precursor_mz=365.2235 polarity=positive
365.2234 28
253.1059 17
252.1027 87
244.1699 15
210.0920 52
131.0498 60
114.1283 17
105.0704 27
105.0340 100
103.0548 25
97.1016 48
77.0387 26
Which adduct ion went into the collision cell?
[M+H]+
Candidate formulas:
C14H30FN6O2P (+2.8 ppm), C23H28N2O2 (+3.1 ppm), C17H33FN2O3S (-9.2 ppm); 34 CHNOPSFCl formulas within 10 ppm
Assigned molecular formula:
C23H28N2O2
Best-matching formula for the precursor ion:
C23H29N2O2+
Substructure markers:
105.0340 = benzoyl; 77.0387 = phenyl
Can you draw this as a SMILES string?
O=C(CC(NC(=O)c1ccccc1)c1ccccc1)NC1CCCCCC1
Which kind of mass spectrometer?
Bruker timsTOF Pro 2
Collision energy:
stepped 20/40/60 eV
CCS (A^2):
200.5
